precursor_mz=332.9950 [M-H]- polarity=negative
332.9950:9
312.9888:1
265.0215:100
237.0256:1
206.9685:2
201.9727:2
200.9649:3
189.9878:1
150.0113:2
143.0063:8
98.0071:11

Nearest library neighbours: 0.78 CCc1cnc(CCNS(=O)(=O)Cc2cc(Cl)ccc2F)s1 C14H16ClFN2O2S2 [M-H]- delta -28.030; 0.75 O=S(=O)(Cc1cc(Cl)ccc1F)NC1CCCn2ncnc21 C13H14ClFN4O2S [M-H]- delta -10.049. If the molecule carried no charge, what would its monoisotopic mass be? 334.0013. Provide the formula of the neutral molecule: C12H12ClFN2O2S2. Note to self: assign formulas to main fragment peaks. 200.9649 C7H4ClNO2S-; 143.0063 C7H5ClF-; 98.0071 C4H4NS-. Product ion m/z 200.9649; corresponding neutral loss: C5H7FNS. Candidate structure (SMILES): Cc1cnc(CNS(=O)(=O)Cc2cc(Cl)ccc2F)s1. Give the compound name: 1-(5-chloro-2-fluorophenyl)-N-[(5-methyl-1,3-thiazol-2-yl)methyl]methanesulfonamide. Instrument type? Bruker timsTOF Pro 2. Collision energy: 20 eV. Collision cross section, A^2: 171.5.
